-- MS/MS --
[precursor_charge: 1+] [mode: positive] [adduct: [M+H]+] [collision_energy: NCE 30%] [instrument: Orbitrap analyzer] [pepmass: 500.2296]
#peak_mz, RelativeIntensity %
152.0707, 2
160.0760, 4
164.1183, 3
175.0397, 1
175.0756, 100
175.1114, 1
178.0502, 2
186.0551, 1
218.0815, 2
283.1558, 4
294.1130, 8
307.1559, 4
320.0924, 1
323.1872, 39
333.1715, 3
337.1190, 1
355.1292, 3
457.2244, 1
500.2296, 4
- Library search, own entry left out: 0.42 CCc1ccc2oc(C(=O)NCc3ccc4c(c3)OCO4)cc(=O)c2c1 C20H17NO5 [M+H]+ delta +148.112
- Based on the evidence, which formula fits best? C28H29N5O4
- Elucidated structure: c1ccc(C(=O)N2CCN(c3ccccn3)CC2)cc1N1C(=O)NC2CC1(C)Oc1c(OC)cccc12
